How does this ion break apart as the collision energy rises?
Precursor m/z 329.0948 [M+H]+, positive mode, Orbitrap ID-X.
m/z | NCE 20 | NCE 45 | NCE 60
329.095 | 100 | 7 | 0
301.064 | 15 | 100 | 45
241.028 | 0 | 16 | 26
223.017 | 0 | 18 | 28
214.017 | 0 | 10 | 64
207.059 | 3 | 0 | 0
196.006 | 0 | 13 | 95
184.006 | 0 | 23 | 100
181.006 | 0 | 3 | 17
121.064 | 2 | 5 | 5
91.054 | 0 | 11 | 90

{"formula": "C17H16N2O3S", "smiles": "CCOC(=O)c1sc2nc(Cc3ccccc3)[nH]c(=O)c2c1C"}
